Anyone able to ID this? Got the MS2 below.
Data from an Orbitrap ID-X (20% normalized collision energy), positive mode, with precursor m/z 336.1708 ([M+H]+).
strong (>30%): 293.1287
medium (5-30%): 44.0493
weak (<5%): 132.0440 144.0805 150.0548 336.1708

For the [M+H]+ case the neutral comes to 336.1708 - 1.0073 = 335.1635 Da.
Mass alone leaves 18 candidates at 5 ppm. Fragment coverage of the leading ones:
C20H21N3O2 +0.4 ppm, 100%
C17H22FN3O3 -3.0 ppm, 100%
C15H22ClN7 +3.0 ppm, 99%
C18H26NO3P -4.5 ppm, 100%
Parsimony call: C20H21N3O2 (+0.4 ppm, RDBE 12) beats C17H22FN3O3, which covers the fragments equally but needs more heteroatom kinds.
Taking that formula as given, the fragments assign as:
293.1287 C18H17N2O2+, loss of C2H5N
44.0493 C2H6N+, loss of C18H16N2O2
Likely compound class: Indoles and derivatives / N-alkylindoles
Name: Tubastatin A; Formula: C20H21N3O2; SMILES: CN1CCc2c(c3ccccc3n2Cc2ccc(C(=O)NO)cc2)C1
